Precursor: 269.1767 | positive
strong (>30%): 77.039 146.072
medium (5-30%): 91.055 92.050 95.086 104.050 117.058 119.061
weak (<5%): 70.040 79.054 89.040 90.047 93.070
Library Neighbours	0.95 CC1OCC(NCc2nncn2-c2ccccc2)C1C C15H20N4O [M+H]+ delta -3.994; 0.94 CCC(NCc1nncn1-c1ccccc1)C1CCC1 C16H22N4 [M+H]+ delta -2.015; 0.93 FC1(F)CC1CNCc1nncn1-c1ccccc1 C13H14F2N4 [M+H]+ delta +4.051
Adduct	[M+H]+
Formula	C16H20N4
Fragments	146.072 C8H8N3+, 95.086 C7H11+, 93.070 C7H9+, 91.055 C7H7+, 77.039 C6H5+
Diagnostic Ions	77.039 = phenyl
Smiles	c1ccc(-n2cnnc2CNCC2CC3CC3C2)cc1
Instrument	Bruker timsTOF Pro 2
Collision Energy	60 eV
Ccs	169.4
